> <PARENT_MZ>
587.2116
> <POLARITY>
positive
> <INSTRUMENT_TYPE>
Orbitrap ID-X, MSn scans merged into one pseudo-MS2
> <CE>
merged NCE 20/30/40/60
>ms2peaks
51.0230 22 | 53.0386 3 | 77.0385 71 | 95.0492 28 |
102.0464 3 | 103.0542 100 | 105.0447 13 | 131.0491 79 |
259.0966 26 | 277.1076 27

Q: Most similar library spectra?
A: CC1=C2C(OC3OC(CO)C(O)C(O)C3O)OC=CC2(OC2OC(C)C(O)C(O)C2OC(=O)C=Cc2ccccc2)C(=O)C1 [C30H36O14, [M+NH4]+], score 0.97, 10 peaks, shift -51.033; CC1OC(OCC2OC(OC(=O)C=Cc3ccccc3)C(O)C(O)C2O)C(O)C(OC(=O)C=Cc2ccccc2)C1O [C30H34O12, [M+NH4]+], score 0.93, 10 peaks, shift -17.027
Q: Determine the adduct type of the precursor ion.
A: [M+H]+
Q: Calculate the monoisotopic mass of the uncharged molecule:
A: 586.2050
Q: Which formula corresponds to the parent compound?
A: C30H34O12
Q: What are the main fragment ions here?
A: 131.0491 C9H7O+, 103.0542 C8H7+, 77.0385 C6H5+
Q: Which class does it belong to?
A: Cinnamic acid esters
Q: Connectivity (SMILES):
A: CC1OC(OCC2OC(OC(=O)C=Cc3ccccc3)C(O)C(O)C2O)C(OC(=O)C=Cc2ccccc2)C(O)C1O
